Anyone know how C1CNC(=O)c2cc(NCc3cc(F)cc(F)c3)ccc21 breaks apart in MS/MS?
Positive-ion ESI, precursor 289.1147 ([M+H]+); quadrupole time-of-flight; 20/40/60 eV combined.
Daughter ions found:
127.0362 / 999 C7H5F2+; 289.1157 / 812 C16H15F2N2O+; 246.1095 / 422 C15H14F2N+; 119.0734 / 198 C8H9N+; 162.0794 / 99 C9H10N2O+; 101.0203 / 71; 118.0658 / 68; 105.0578 / 64 C7H7N+; 107.0297 / 54 C7H4F+
